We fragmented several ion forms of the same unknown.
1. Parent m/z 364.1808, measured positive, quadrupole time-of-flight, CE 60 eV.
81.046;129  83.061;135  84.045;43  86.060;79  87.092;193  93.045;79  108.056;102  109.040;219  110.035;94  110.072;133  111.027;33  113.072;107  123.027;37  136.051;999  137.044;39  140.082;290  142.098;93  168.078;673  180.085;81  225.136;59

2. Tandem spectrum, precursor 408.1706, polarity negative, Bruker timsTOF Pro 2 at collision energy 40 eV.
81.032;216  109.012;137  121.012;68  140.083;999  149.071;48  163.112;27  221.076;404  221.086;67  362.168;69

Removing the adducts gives 363.1735 from 364.1808 as [M+H]+; 363.1724 from 408.1706 as [M+HCOO]-.
FORMULA	C17H25N5O2S
FRAGMENTS	from the [M+HCOO]- precursor, 362.168 C17H24N5O2S-; 221.076 C11H13N2OS-; 140.083 C6H10N3O-; 121.012 C7H5S-; 109.012 C6H5S-
SMILES	COCCn1cc(NC(=O)NCC(C)N2CCc3sccc3C2)cn1
